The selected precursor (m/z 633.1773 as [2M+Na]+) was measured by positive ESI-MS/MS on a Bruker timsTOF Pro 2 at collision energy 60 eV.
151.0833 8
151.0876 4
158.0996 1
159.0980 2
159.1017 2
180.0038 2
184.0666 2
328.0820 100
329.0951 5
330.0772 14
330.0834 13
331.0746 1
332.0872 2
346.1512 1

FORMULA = C15H16ClN3O2
FRAGMENTS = 328.0820 C15H16ClN3NaO2+
SMILES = CN1CCCN(C(=O)c2cc3cc(Cl)ccc3[nH]2)CC1=O
